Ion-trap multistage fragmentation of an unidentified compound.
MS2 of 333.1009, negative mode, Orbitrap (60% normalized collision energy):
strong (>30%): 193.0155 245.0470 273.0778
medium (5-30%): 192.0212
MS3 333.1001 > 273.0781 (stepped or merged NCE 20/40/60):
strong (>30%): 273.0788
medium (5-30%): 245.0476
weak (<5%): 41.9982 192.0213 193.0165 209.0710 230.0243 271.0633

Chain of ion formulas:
C17H18ClN2O3- -(C2H4O2)-> C15H14ClN2O-
adduct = [M-H]-
formula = C17H19ClN2O3
class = Quinolines and derivatives / Quinolones and derivatives
smiles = COC(=O)c1c(NC2CCCCC2)c2cccc(Cl)c2[nH]c1=O
name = METHYL 8-CHLORO-4-(CYCLOHEXYLAMINO)-2-OXO-1,2-DIHYDROQUINOLINE-3-CARBOXYLATE
